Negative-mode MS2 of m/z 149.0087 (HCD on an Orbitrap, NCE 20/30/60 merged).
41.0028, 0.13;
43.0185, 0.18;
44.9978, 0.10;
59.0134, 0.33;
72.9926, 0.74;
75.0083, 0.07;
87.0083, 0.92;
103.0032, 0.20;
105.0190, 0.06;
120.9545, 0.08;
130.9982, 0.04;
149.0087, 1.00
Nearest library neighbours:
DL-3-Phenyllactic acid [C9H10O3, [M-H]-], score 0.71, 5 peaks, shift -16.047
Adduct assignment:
[M-H]-
Proposed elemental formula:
C4H6O6
Likely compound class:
Organooxygen compounds / Carbohydrates and carbohydrate conjugates
Suggested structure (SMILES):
O=C(O)C(O)C(O)C(=O)O
Which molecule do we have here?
Tartaric acid
Documented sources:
Punica granatum, Vitis vinifera and 4 more
